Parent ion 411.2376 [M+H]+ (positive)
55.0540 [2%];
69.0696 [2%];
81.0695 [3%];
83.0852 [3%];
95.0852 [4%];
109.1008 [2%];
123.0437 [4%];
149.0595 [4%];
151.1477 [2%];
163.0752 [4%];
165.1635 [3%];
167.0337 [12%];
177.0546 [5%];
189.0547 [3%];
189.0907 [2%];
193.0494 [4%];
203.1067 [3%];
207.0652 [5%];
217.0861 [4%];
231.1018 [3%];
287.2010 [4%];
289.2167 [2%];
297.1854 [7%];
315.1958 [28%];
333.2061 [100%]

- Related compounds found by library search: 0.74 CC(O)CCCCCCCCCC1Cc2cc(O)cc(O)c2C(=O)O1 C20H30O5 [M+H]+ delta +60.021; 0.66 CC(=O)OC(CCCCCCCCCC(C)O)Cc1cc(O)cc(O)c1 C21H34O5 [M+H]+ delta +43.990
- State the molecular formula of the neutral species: C22H34O7
- What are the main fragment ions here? 333.2061 C20H29O4+, 315.1958 C20H27O3+, 297.1854 C20H25O2+, 217.0861 C13H13O3+, 207.0652 C11H11O4+, 177.0546 C10H9O3+, 167.0337 C8H7O4+, 149.0595 C9H9O2+
- So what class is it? Fatty Acyls / Fatty alcohols
- Natural-product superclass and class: Shikimates and Phenylpropanoids; Phenolic acids (C6-C1)
- Canonical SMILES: CC(=O)OC(CCCCCCCCCC(C)O)Cc1cc(O)cc(O)c1C(=O)O
- Identity: 2-[(2R,12S)-2-acetyloxy-12-hydroxytridecyl]-4,6-dihydroxybenzoic acid
- Organism(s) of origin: Ononis viscosa
- Which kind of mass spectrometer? Orbitrap ID-X
- Which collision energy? NCE 20/30/60 merged
